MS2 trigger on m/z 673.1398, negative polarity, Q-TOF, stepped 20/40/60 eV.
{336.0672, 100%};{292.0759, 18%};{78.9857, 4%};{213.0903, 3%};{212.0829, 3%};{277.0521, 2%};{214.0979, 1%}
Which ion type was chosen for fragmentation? [2M-H]-
What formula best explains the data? C14H15N3O5S
What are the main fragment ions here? 292.0759 C13H14N3O3S-; 78.9857 CH3O2S-
Name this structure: 1-{3-methanesulfonylimidazo[1,5-a]pyridine-1-carbonyl}pyrrolidine-2-carboxylic acid
Enter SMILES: CS(=O)(=O)c1nc(C(=O)N2CCCC2C(=O)O)c2ccccn12
